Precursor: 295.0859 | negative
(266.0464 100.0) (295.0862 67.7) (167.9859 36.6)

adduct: [M-H]-
formula: C14H17ClN2O3
smiles: CCOc1ccc(NC(=O)C2CCCC(=O)N2)cc1Cl
instrument: Bruker timsTOF Pro 2
collision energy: 20 eV
ccs: 173.1
